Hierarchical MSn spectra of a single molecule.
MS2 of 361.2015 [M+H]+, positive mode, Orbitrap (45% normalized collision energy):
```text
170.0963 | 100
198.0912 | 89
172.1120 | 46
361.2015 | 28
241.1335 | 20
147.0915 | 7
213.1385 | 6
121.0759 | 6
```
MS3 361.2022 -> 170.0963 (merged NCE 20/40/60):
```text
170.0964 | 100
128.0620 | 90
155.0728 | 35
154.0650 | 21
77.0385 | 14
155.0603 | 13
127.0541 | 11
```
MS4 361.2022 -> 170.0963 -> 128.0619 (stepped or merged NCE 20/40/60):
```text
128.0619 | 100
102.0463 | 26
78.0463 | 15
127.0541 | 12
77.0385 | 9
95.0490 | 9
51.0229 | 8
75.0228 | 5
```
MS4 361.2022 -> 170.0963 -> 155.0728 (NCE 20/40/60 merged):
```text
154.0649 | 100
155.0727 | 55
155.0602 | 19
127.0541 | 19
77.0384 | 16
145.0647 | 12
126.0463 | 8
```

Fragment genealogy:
C22H25N4O+ -(C10H13N3O)-> C12H12N+ -(C2H4N)-> C10H8+
C22H25N4O+ -(C10H13N3O)-> C12H12N+ -(CH3)-> C11H9N+
- Best-fit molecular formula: C22H24N4O
- SMILES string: Cc1cc(C)c2nc(C)cc(C(=O)N3CCN(c4ccccn4)CC3)c2c1
- Proposed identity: 2,6,8-TRIMETHYL-4-[4-(PYRIDIN-2-YL)PIPERAZINE-1-CARBONYL]QUINOLINE
